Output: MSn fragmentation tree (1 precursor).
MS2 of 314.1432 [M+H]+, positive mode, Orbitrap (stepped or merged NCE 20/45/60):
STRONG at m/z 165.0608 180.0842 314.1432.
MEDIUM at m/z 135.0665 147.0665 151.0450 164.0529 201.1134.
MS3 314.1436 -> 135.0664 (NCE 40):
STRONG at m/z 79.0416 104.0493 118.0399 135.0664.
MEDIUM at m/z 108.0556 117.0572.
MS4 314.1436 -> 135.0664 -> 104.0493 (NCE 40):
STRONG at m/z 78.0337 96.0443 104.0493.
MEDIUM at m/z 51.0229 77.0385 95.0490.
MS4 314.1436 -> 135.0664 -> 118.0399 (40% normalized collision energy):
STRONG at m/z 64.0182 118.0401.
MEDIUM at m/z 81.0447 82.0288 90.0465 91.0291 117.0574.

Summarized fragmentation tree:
C16H20N5S+ -(C10H13NS)-> C6H7N4+ -(H3N)-> C6H4N3+
FORMULA: C16H19N5S
SMILES: CCc1csc(C2CCCN(c3ncnc4[nH]ccc34)C2)n1
